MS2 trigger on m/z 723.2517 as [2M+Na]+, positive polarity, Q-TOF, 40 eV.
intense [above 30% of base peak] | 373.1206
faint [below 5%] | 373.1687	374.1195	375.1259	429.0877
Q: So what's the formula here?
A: C17H20ClFN4O
